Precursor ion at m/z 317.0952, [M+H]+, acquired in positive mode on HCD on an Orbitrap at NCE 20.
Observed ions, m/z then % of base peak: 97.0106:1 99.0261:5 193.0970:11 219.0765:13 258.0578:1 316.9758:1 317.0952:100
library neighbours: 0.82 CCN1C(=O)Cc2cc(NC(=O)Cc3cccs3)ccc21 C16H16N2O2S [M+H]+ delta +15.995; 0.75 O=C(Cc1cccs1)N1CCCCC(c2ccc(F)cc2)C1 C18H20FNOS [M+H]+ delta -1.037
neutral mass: 316.0882
formula: C16H16N2O3S
smiles: N(C(=O)Cc1cccs1)c1ccc2c(c1)C(=O)N(C)CCO2
